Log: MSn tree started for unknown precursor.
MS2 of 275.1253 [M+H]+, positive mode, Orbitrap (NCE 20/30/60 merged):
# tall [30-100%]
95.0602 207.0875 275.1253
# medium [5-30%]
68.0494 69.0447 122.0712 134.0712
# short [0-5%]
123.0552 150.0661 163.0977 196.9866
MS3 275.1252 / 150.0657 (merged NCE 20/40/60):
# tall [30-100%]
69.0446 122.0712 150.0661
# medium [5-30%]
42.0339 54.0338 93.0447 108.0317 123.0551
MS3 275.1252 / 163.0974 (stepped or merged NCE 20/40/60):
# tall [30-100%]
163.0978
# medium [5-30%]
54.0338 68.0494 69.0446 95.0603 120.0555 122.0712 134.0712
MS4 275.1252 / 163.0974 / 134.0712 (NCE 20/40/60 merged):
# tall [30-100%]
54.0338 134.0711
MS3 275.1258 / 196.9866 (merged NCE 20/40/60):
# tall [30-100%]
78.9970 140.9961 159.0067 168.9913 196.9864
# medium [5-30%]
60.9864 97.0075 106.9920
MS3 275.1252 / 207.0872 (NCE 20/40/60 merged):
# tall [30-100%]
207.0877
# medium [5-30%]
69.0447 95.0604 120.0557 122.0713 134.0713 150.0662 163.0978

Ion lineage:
C12H15N6O2+, minus C4H4N2O2 gives C8H11N4+, minus CH3N gives C7H8N3+
C12H15N6O2+, minus C3H4N2 gives C9H11N4O2+
Formula	C12H14N6O2
Smiles	Cn1c(=O)c2c(ncn2CCn2cccn2)n(C)c1=O
